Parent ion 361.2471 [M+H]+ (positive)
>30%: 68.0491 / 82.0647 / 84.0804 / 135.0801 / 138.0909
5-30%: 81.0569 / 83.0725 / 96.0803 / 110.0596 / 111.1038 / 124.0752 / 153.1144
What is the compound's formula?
C21H32N2O3
Annotate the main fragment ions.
138.0909 C8H12NO+, 135.0801 C9H11O+, 84.0804 C5H10N+, 82.0647 C5H8N+, 68.0491 C4H6N+
Indicative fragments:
84.0804 = tetrahydropyridinium (piperidine type)
Chemical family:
N-acylpiperidines
Substructures:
amide; tertiary amine; benzene ring; piperidine; morpholine
Q: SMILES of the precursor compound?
Cc1cc(C)cc(OCC(=O)N2CCCCC2CCN2CCOCC2)c1
Which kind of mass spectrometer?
Orbitrap ID-X
Collision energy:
60% (normalized)
